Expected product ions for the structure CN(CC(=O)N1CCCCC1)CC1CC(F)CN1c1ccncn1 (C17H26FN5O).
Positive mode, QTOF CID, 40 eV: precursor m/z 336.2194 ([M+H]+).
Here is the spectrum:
abundant (> 30 %) at m/z 180.0938.
less abundant (5–30 %) at m/z 160.0879 / 223.1362.
low abundance (≤ 5 %) at m/z 178.0783 / 158.0722 / 192.0940.
Collision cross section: 180.6
